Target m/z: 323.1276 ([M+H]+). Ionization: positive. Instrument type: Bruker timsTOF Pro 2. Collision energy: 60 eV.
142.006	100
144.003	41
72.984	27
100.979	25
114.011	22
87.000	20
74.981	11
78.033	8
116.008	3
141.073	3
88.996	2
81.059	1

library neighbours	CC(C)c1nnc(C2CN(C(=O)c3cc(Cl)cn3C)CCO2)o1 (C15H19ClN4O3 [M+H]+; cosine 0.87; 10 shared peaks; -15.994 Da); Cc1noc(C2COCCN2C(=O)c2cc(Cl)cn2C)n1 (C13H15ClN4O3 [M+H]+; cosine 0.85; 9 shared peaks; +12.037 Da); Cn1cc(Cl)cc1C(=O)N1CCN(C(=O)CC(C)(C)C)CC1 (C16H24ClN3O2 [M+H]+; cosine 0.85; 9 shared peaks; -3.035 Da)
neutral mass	322.1197
candidate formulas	C12H22N2O6S (+1.4 ppm), C12H20ClFN4O3 (-1.5 ppm), C15H19ClN4O2 (+2.1 ppm); 58 CHNOPSFCl formulas within 10 ppm
formula	C15H19ClN4O2
precursor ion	C15H20ClN4O2+
fragments	142.006 C6H5ClNO+; 114.011 C5H5ClN+; 78.033 C5H4N+
smiles	Cc1nnc(CC2CCC(NC(=O)c3cc(Cl)cn3C)C2)o1
